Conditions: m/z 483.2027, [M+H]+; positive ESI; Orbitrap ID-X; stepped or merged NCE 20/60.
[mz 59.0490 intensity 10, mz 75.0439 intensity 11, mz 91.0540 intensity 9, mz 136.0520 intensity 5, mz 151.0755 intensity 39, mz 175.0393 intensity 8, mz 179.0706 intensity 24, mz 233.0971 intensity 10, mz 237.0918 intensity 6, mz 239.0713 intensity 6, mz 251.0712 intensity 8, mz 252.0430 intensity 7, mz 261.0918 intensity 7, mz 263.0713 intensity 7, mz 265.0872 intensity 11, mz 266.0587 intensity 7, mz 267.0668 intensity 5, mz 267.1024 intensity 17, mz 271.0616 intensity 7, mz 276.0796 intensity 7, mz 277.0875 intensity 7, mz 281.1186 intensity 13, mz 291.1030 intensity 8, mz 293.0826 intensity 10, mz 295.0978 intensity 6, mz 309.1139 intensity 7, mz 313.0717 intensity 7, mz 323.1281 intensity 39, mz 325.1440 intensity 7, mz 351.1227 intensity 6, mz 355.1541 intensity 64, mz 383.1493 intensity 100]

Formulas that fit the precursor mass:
C14H36Cl2N8O4S (-0.6 ppm), C15H25F3N10O5 (-1.5 ppm), C27H30O8 (+2.8 ppm), C23H34F4O2S2 (+3.7 ppm); 146 CHNOPSFCl formulas within 5 ppm
Top-ranked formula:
C27H30O8
Best-matching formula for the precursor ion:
C27H31O8+
Fingerprint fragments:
91.0540 = benzyl/tropylium
rdbe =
13
Chemotaxonomic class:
Tannins / Hydrolyzable tannins
Origin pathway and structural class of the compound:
Shikimates and Phenylpropanoids / Lignans / Dibenzocyclooctadienes lignans
Suggested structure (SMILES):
CC=C(C)C(=O)OC1c2cc3c(c4c2C2(CO4)C(=O)C(OC)=C(OC)C=C2CC(C)C1C)OCO3
Name:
Heteroclitin D
